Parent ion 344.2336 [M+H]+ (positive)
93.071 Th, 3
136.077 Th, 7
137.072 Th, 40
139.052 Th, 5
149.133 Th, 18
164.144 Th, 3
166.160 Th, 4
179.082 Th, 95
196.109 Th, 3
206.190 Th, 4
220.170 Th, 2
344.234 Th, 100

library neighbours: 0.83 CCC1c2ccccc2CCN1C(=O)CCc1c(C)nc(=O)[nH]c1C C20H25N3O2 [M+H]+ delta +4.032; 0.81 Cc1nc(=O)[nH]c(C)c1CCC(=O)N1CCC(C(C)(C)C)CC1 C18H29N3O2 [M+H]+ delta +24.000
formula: C20H29N3O2
precursor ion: C20H30N3O2+
fragments: 196.109 C9H14N3O2+, 179.082 C9H11N2O2+, 166.160 C11H20N+, 149.133 C11H17+, 137.072 C7H9N2O+, 136.077 C8H10NO+
smiles: Cc1nc(=O)[nH]c(C)c1CCC(=O)NCC1C2CC3CC(C2)CC1C3
instrument: Bruker timsTOF Pro 2
collision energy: 40 eV
ccs: 189.7
